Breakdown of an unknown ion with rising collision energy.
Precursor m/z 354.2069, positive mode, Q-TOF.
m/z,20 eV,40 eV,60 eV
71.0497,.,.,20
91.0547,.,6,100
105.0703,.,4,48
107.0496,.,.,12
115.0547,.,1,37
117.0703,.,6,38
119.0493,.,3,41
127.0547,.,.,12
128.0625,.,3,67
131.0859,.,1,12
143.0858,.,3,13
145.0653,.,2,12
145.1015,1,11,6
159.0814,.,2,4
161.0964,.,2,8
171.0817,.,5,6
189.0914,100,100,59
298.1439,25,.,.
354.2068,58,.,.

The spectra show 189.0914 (C12H13O2+) as the strongest signal at low energy, with 91.0547 (C7H7+) taking its place at high energy.
Adduct	[M+H]+
Formula	C22H27NO3
Smiles	c1ccc(C(=O)Nc2cc(C(C)(C)C)ccc2O)cc1C1CCCOC1
